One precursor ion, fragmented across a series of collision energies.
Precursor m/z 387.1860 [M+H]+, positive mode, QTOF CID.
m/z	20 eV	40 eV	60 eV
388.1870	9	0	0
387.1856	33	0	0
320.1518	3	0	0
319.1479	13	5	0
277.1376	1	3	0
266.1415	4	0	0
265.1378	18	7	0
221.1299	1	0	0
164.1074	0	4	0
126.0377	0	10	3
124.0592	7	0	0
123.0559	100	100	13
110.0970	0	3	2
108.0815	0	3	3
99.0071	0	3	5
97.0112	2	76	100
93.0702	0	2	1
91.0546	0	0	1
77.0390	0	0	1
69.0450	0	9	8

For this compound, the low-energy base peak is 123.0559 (C6H7N2O+) and the high-energy base peak is 97.0112 (C5H5S+).
{"fragments": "319.1479 C17H23N2O2S+, 265.1378 C14H21N2OS+, 126.0377 C6H8NS+, 123.0559 C6H7N2O+, 97.0112 C5H5S+", "formula": "C20H26N4O2S", "smiles": "CC(=O)N(Cc1ccsc1)C1CC12CCN(C(=O)CCn1cccn1)CC2"}
